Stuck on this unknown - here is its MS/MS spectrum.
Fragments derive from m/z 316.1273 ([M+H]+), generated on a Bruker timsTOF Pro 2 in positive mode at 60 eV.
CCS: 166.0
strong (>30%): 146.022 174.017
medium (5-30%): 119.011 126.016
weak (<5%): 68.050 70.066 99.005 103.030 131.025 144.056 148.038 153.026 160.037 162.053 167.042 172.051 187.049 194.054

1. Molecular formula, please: C14H16F3N3O2
2. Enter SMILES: CCC(=O)N1CCC(NC(=O)c2ccncc2C(F)(F)F)C1
